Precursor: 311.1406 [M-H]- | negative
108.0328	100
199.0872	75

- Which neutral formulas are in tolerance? C18H20N2O3 (+1.6 ppm), C14H26ClFO4 (-8.0 ppm), C15H24N2O3S (-9.2 ppm); 36 CHNOPSFCl formulas within 10 ppm
- Provide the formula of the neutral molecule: C18H20N2O3
- Which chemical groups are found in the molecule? amide, alcohol, benzene ring, pyridine
- Identify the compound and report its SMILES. Cc1ccc(Oc2ccc(NC(=O)C3(CO)CCC3)cn2)cc1
- Instrument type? Bruker timsTOF Pro 2
- CE: 40 eV
- Collision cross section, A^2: 185.4
